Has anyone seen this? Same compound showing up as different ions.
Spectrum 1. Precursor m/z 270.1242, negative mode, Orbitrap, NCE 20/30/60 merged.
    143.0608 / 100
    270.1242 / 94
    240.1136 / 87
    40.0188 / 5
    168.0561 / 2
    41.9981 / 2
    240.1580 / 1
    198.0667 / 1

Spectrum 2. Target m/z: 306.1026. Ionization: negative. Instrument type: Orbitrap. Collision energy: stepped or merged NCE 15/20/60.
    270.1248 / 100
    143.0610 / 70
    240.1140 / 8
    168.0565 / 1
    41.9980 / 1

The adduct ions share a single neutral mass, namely 271.1315 from 270.1242 as [M-H]-; 271.1332 from 306.1026 as [M+Cl]-.
{"formula": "C15H17N3O2", "fragments": "from the [M+Cl]- precursor, 270.1248 C15H16N3O2-, 240.1140 C14H14N3O-, 143.0610 C9H7N2-", "name": "N-[(3-methyloxetan-3-yl)methyl]-2-phenyl-1H-imidazole-4-carboxamide", "smiles": "CC1(CNC(=O)c2cnc(-c3ccccc3)[nH]2)COC1"}
